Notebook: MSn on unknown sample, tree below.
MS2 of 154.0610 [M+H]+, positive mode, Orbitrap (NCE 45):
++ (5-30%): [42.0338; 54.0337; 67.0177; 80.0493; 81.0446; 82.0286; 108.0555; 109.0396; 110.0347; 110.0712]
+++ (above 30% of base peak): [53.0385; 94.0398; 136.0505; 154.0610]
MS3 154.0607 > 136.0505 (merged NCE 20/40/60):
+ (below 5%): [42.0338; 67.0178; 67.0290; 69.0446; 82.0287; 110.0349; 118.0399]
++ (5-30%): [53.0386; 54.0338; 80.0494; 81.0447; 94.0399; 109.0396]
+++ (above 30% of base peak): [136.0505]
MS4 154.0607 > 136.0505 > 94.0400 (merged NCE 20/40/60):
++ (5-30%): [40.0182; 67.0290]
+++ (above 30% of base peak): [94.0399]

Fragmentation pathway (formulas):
C6H8N3O2+ -(H2O)-> C6H6N3O+ -(C2H2O)-> C4H4N3+
Formula	C6H7N3O2
Smiles	N1CCn2ncc(C(=O)O)c21
